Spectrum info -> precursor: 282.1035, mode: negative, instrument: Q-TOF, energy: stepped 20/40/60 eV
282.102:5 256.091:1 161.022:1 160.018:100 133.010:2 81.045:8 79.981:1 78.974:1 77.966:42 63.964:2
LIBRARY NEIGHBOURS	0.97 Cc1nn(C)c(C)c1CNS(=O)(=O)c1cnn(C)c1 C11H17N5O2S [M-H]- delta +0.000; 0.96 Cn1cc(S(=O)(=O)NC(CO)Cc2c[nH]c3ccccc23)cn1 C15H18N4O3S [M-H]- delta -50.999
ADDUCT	[M-H]-
FORMULA	C11H17N5O2S
PRECURSOR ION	C11H16N5O2S-
FRAGMENTS	160.018 C4H6N3O2S-; 81.045 C4H5N2-; 77.966 NO2S-
SMILES	c1nn(C)cc1S(=O)(=O)NC(C)c1cnn(C)c1C
